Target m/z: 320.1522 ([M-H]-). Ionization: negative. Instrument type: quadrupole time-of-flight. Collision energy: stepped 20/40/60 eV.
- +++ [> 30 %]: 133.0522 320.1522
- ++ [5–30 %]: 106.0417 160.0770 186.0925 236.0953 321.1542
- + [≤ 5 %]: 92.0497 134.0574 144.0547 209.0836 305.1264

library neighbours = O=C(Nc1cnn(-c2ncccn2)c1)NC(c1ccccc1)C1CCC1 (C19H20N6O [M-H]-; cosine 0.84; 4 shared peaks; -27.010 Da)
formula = C18H19N5O
fragments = 160.0770 C10H10NO-, 133.0522 C6H5N4-, 106.0417 C5H4N3-
smiles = Cc1cc(C#N)nc(NC(C)c2ccc(NC(=O)C3CC3)cc2)n1
